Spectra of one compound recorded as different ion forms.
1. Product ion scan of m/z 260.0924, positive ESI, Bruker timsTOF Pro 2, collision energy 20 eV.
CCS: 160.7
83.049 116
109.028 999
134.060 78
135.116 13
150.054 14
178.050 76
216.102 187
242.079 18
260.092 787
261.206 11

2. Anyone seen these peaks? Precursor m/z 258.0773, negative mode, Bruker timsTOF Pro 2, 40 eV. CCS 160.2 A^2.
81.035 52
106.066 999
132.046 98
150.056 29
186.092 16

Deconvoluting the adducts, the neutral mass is 259.0851 from 260.0924 as [M+H]+; 259.0846 from 258.0773 as [M-H]-.
formula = C14H13NO4
fragments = from the [M+H]+ precursor, 216.102 C13H14NO2+, 178.050 C9H8NO3+, 134.060 C8H8NO+, 109.028 C6H5O2+, 83.049 C5H7O+
smiles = Cc1cc(NC(=O)c2ccoc2C)ccc1C(=O)O
